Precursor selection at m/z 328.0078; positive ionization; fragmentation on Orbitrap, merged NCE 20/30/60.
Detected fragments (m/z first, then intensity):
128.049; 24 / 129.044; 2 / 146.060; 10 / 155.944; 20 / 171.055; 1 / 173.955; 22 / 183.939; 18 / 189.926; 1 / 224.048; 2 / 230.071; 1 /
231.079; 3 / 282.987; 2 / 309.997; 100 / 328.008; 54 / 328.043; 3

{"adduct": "[M+H]+", "formula": "C15H10BrN3O", "groups": "amide, benzene ring, pyridine, aryl bromide", "smiles": "O=C(Nc1cccc2cccnc12)c1cncc(Br)c1"}
